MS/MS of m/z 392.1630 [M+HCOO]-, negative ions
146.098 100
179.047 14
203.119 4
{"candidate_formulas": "C18H22FN3O3 (+0.8 ppm), C20H26ClNO2 (-1.2 ppm), C15H23F2N3O4 (-2.5 ppm), C15H26ClF4NO (+2.6 ppm), C13H23ClFN7O (+3.3 ppm); 49 CHNOPSFCl formulas within 10 ppm", "formula": "C18H22FN3O3", "groups": "amide, urea, benzene ring, furan, aryl fluoride", "name": "N-[2-(2-fluorophenyl)-2-methylpropyl]-2-({[(furan-2-yl)methyl]carbamoyl}amino)acetamide", "smiles": "CC(C)(CNC(=O)CNC(=O)NCc1ccco1)c1ccccc1F", "instrument": "Bruker timsTOF Pro 2", "collision_energy": "40 eV", "ccs": "189.2"}
